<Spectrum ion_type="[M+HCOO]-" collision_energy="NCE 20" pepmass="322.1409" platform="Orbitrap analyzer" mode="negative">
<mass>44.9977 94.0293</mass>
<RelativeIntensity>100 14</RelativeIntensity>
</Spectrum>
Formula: C14H19N3O3
Smiles: CNC(=O)C1CCCCN1C(=O)COc1cccnc1
